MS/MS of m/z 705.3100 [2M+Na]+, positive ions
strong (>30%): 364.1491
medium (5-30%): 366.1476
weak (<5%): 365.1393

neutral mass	341.1596
formula	C16H27N3OS2
fragments	364.1491 C16H27N3NaOS2+
instrument	Bruker timsTOF Pro 2
collision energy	20 eV
ccs	260.9
